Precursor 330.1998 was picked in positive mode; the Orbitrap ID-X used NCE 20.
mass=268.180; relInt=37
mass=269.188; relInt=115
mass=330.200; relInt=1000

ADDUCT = [M+H]+
CANDIDATE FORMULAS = C19H27N3S (-0.1 ppm), C13H26F3N3O3 (-0.3 ppm), C14H30F2NO3P (-1.9 ppm), C16H25F2N3O2 (+3.2 ppm), C21H28ClN (+4.5 ppm); 13 CHNOPSFCl formulas within 5 ppm
FORMULA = C19H27N3S
FRAGMENTS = 269.188 C17H23N3+; 268.180 C17H22N3+
SMILES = CCSC1=NC2(CCNCC2)N=C1c1ccc(C(C)(C)C)cc1
